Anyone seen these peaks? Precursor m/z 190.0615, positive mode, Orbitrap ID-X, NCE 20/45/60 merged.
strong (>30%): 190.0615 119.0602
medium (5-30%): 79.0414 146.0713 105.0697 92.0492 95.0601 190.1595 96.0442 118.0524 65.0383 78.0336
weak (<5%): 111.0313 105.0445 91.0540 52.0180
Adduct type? [M+H]+
Exact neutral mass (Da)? 189.0538
State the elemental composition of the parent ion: C9H8N3O2+
Annotate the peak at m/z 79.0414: C5H5N+
Name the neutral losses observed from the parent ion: CO2 (carbon dioxide) to 146.0713
Chemical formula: C9H7N3O2
Rings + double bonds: 8
Functional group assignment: carboxylic acid; pyridine; pyrazole
Structure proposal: O=C(O)c1ccn(-c2ccncc2)n1
Name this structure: 1-(pyridin-4-yl)-1H-pyrazole-3-carboxylic acid
